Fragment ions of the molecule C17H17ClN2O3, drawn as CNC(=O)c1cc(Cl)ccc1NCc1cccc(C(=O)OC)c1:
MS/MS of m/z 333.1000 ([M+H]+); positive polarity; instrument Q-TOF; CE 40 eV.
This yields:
91.055,0.212 <C7H7+>
119.050,0.526 <C8H7O+>
149.060,1.000 <C9H9O2+>
166.006,0.161 <C8H5ClNO+>
181.089,0.085 <C13H11N+>
188.027,0.060
214.043,0.157 <C13H9ClN+>
216.022,0.069
242.038,0.179 <C14H9ClNO+>
244.053,0.101 <C14H11ClNO+>
270.033,0.335 <C15H9ClNO2+>
Collision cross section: 175.3
